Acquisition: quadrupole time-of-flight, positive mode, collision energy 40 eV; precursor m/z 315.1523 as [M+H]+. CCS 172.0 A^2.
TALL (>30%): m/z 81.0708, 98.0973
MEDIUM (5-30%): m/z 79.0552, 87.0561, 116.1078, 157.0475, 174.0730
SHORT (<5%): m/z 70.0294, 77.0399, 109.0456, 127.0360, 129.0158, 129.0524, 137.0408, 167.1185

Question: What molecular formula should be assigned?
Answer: C15H20F2N2O3
Question: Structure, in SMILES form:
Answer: O=C(NCCOc1ccc(F)cc1F)NCC1CCCC1O
